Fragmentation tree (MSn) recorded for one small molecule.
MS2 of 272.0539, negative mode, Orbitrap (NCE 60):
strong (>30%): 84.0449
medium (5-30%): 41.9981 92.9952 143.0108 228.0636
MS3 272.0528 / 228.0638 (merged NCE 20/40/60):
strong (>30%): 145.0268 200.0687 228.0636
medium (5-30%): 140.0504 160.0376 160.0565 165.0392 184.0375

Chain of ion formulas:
C12H9F3NO3-, minus CO2 gives C11H9F3NO-
1. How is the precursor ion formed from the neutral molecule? [M-H]-
2. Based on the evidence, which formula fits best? C12H10F3NO3
3. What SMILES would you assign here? O=C1CCCN1c1cc(C(=O)O)cc(C(F)(F)F)c1
4. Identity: 3-(2-oxopyrrolidin-1-yl)-5-(trifluoromethyl)benzoic acid
